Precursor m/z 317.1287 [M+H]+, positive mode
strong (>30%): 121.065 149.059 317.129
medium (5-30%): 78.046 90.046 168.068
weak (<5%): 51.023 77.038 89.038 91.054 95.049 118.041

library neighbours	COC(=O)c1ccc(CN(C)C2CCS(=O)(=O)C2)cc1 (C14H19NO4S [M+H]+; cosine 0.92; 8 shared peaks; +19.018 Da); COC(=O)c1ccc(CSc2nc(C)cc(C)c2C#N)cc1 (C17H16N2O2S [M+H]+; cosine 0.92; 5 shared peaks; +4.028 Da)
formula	C20H16N2O2
precursor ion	C20H17N2O2+
fragments	168.068 C11H8N2+, 149.059 C9H9O2+, 121.065 C8H9O+, 118.041 C8H6O+, 91.054 C7H7+, 90.046 C7H6+, 89.038 C7H5+, 78.046 C6H6+
rdbe	14
smiles	CC(=O)Oc1ccc(Cn2cnc3cc4ccccc4cc32)cc1
instrument	Orbitrap ID-X, MSn scans merged into one pseudo-MS2
collision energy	merged NCE 20/30/40/45/60
